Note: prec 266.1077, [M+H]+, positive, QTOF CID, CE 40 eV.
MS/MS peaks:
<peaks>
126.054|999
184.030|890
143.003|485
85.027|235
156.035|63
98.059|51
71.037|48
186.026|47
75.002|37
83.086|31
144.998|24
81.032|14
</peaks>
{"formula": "C11H15N5OS", "smiles": "Cc1nn2c(SCC3CCCC3)nnc2nc1O"}
